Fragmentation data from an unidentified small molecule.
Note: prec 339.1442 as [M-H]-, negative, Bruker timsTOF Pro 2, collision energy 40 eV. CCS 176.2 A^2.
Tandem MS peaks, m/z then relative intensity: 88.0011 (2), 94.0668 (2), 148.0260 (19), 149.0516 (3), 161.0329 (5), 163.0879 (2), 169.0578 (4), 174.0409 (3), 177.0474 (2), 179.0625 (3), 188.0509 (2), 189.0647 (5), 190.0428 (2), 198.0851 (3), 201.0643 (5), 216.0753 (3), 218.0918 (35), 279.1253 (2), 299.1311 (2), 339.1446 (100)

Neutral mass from [M-H]-: 339.1442 + 1.0073 = 340.1515 Da.
Taking C16H19F3N4O from the 53 candidates at 10 ppm (+1.1 ppm error, RDBE 8).
Product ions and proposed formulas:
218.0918 C9H11F3N3-, loss of C7H7NO
216.0753 C9H9F3N3-, loss of C7H9NO
201.0643 C9H8F3N2-, loss of C7H10N2O
189.0647 C8H8F3N2-, loss of C8H10N2O
169.0578 C8H7F2N2-, loss of C8H11FN2O
161.0329 C6H4F3N2-, loss of C10H14N2O
148.0260 C5H3F3N2-, loss of C11H15N2O
The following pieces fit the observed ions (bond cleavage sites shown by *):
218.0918 *N1CCCC(c2ncc(C(F)(F)F)[nH]2)C1
216.0753 *N1CCCC(c2ncc(C(F)(F)F)[nH]2)C1
201.0643 *CCCC(C*)c1ncc(C(F)(F)F)[nH]1
148.0260 *C(*)c1ncc(C(F)(F)F)[nH]1
This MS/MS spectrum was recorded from Cc1ccn(C)c1C(=O)N1CCCC(c2ncc(C(F)(F)F)[nH]2)C1, which has the formula C16H19F3N4O.
